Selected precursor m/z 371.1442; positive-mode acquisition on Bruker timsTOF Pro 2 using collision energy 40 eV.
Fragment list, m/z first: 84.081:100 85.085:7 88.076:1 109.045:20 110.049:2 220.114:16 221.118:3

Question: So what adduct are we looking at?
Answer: [M+H]+
Question: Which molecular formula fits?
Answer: C17H23FN2O4S
Question: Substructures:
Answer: amide, sulfonamide, benzene ring, piperidine, morpholine, aryl fluoride
Question: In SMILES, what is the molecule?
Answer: c1ccc(CC(=O)N2CCCC(S(=O)(=O)N3CCOCC3)C2)cc1F
